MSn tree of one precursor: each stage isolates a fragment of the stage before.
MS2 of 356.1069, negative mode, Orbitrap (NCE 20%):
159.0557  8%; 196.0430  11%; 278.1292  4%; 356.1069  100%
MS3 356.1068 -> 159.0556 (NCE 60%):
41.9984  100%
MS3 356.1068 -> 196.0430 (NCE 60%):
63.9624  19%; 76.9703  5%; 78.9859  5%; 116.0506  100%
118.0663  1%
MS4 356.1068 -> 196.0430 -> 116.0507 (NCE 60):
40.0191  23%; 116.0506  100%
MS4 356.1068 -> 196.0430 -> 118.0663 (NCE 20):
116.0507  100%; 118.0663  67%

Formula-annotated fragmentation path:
C18H18N3O3S- -(C9H11NO2S)-> C9H7N2O-
C18H18N3O3S- -(C9H8N2O)-> C9H10NO2S- -(CH4O2S)-> C8H6N-
C18H18N3O3S- -(C9H8N2O)-> C9H10NO2S- -(CH2O2S)-> C8H8N-
ADDUCT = [M-H]-
FORMULA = C18H19N3O3S
SMILES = CC(NC(=O)c1cccc(CC#N)c1)c1ccccc1NS(C)(=O)=O
